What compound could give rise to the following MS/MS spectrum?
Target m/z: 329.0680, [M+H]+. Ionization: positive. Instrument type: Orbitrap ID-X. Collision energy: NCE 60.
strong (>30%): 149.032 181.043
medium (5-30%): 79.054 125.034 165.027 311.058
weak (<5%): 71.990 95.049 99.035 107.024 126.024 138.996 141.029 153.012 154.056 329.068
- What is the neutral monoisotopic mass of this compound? 328.0606
- formula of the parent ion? C13H12F3N4OS+
- Best-fit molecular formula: C13H11F3N4OS
- Number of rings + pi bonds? 9
- Canonical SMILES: O=C(Nc1nc2c(s1)CCCC2)c1nccc(C(F)(F)F)n1
- Molecule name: N-(4,5,6,7-tetrahydro-1,3-benzothiazol-2-yl)-4-(trifluoromethyl)pyrimidine-2-carboxamide
